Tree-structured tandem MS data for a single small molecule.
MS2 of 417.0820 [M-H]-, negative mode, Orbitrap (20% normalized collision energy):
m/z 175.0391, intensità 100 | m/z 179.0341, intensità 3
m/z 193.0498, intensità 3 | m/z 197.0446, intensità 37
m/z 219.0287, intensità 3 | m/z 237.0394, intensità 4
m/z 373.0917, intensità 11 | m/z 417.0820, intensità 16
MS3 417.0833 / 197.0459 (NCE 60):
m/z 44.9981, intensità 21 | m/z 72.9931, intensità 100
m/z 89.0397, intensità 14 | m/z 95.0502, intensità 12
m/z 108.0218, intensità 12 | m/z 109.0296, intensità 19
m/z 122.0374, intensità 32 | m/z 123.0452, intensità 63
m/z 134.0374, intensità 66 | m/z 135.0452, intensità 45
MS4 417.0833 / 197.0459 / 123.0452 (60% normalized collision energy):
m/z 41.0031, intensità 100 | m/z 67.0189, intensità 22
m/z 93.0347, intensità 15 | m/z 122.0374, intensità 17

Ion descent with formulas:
C20H17O10-, minus C11H8O5 gives C9H9O5-, minus C2H2O3 gives C7H7O2-
Empirical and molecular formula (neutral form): C20H18O10. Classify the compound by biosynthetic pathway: Shikimates and Phenylpropanoids > Phenylpropanoids (C6-C3). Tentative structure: O=C(O)Cc1c(C=CC(=O)OC(Cc2ccc(O)c(O)c2)C(=O)O)ccc(O)c1O. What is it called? Salvianolic acid D. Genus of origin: Salvia.
